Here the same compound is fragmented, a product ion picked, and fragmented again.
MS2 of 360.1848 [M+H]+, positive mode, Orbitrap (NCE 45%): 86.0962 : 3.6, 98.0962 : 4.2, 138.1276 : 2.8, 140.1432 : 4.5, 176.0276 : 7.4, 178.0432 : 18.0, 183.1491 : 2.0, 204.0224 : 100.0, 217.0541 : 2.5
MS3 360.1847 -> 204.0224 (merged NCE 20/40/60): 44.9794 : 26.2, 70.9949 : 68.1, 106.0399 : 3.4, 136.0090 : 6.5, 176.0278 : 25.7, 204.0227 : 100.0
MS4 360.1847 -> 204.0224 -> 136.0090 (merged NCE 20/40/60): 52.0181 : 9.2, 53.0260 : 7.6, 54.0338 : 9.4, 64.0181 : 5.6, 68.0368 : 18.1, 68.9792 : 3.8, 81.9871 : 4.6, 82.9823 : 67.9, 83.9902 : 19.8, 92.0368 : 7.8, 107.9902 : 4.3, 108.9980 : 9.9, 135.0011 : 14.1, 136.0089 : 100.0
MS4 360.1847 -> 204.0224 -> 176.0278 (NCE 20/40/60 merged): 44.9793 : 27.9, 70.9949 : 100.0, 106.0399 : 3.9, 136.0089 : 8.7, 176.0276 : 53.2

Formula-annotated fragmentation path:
C18H26N5OS+ -(C9H20N2)-> C9H6N3OS+ -(C3H2NO)-> C6H4N2S+
C18H26N5OS+ -(C9H20N2)-> C9H6N3OS+ -(CO)-> C8H6N3S+
1. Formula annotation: C18H25N5OS
2. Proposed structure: Cc1nc(-c2ncccn2)sc1C(=O)NCC1CCCN(C(C)C)C1
